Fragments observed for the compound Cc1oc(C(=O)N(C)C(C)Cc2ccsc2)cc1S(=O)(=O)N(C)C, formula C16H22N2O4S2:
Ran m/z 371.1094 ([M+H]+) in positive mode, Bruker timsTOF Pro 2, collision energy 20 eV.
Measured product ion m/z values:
97.0113 20 C5H5S+
125.0426 91 C7H9S+
216.0333 16 C8H10NO4S+
247.0755 100 C9H15N2O4S+
273.0911 29 C11H17N2O4S+
371.1103 20 C16H23N2O4S2+
Collision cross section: 181.4
